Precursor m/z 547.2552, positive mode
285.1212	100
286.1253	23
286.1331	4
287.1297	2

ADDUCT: [2M+Na]+
FORMULA: C14H18N2O3
INSTRUMENT: Bruker timsTOF Pro 2
COLLISION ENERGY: 20 eV
CCS: 221.2
